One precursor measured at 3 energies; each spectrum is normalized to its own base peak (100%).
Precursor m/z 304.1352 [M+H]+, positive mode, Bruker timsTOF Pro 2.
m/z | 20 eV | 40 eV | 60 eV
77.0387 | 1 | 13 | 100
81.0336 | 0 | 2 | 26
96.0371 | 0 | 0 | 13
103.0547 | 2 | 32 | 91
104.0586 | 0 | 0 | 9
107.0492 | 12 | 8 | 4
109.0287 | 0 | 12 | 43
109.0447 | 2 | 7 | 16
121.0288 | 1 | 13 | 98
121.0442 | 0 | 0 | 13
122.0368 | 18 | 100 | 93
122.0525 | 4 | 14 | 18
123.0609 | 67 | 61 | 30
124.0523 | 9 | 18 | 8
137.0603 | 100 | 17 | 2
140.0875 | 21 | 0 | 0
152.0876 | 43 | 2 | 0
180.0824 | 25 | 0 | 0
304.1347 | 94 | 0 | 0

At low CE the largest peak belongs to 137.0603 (C8H9O2+); by high CE, 77.0387 (C6H5+) is largest.
For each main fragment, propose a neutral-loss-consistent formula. 180.0824 C10H11FNO+; 152.0876 C9H11FN+; 140.0875 C8H11FN+; 137.0603 C8H9O2+; 124.0523 C7H8O2+; 123.0609 C8H8F+; 122.0525 C8H7F+; 122.0368 C7H6O2+
Provide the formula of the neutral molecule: C17H18FNO3
Which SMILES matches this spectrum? COc1ccccc1OCC(=O)NCCc1ccc(F)cc1
